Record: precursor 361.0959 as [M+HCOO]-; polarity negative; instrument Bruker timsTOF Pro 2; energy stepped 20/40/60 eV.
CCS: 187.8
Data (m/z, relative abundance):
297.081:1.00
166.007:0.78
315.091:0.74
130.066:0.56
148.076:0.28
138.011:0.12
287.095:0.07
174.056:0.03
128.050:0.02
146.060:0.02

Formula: C17H17ClN2O2
Groups: alcohol; urea; benzene ring; aryl chloride
Smiles: C1(O)Cc2ccccc2C1NC(=O)NCc1cccc(Cl)c1
Name: 1-[(3-chlorophenyl)methyl]-3-[(1S,2R)-2-hydroxy-2,3-dihydro-1H-inden-1-yl]urea
